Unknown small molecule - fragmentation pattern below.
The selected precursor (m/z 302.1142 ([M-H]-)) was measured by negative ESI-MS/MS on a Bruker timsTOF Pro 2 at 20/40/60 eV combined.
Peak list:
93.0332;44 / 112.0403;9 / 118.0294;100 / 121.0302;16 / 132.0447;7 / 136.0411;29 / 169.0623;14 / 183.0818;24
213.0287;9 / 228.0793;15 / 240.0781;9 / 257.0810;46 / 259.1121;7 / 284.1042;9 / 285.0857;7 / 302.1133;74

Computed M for [M-H]-: 302.1142 + 1.0073 = 303.1215
35 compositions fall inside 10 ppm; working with C15H17N3O4 (-1.4 ppm; RDBE 9).
Fragments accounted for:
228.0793 C12H10N3O2-, loss of C3H6O2
136.0411 C7H6NO2-, loss of C8H10N2O2
121.0302 C7H5O2-, loss of C8H11N3O2
118.0294 C7H4NO-, loss of C8H12N2O3
93.0332 C6H5O-, loss of C9H11N3O3
Each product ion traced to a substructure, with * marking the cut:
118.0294 *c1noc2ccccc12
All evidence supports C15H17N3O4 with the connectivity CC1OCCN(C(=O)Cc2noc3ccccc23)C1C(N)=O.
